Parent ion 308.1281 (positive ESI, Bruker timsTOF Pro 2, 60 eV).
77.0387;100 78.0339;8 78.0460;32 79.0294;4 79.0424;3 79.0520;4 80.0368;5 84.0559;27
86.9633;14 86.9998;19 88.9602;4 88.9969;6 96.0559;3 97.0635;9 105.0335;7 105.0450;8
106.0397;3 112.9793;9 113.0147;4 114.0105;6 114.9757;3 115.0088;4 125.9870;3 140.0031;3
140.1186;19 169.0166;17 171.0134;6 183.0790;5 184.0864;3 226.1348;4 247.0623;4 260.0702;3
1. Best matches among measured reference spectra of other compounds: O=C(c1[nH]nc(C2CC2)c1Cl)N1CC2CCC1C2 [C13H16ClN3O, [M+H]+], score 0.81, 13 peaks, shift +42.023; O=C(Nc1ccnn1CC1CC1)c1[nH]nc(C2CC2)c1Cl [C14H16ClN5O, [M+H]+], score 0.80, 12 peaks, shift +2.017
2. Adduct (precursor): [M+H]+
3. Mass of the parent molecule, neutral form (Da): 307.1200
4. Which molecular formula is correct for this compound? C14H18ClN5O
5. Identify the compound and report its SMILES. CCCCc1cc(NC(=O)c2[nH]nc(C3CC3)c2Cl)[nH]n1
